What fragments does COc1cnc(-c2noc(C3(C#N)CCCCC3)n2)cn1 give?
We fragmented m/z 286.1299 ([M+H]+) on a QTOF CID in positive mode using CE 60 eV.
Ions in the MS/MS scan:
major, above 30% of base peak: 79.0553, 81.0709
moderate, 5-30%: 77.0393, 82.0298, 91.0553, 93.0581
minor, below 5%: 80.0502, 92.0257, 108.0432, 108.0808, 109.0404
